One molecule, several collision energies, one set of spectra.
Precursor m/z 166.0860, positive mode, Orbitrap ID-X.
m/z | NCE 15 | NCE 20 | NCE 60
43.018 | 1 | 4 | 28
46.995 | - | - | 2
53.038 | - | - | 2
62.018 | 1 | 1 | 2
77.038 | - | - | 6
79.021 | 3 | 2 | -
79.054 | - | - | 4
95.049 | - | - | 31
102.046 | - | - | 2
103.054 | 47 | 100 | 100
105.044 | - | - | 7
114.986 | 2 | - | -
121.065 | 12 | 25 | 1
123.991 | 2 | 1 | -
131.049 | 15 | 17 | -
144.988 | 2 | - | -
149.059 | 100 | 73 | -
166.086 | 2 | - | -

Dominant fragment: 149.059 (C9H9O2+) at low energy, 103.054 (C8H7+) at high energy.
ADDUCT	[M+H]+
FRAGMENTS	149.059 C9H9O2+, 131.049 C9H7O+, 121.065 C8H9O+, 103.054 C8H7+, 43.018 C2H3O+
FORMULA	C9H11NO2
SMILES	CC(N)(C(=O)O)c1ccccc1
